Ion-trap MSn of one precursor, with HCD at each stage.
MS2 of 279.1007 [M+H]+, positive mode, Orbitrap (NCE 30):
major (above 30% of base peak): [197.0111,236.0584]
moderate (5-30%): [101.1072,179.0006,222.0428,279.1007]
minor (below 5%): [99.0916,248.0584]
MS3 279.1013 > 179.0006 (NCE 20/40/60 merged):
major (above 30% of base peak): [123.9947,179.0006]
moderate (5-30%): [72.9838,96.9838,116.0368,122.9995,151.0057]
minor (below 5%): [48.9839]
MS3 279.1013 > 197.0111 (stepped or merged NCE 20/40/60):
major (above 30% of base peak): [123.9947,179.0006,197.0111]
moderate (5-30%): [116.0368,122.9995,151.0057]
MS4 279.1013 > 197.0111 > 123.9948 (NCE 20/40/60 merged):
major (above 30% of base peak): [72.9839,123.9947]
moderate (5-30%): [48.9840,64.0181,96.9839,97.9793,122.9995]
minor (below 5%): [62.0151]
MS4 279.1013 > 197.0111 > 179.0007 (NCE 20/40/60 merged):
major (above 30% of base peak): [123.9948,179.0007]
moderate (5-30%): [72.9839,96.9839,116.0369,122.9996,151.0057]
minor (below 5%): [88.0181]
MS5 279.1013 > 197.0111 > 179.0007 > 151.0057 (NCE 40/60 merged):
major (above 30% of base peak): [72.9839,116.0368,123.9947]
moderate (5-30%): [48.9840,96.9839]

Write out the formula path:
C13H16ClN4O+ -(C5H12N2)-> C8H4ClN2O+
FORMULA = C13H15ClN4O
SMILES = CN1CCN(C(=O)c2n[nH]c3ccc(Cl)cc23)CC1
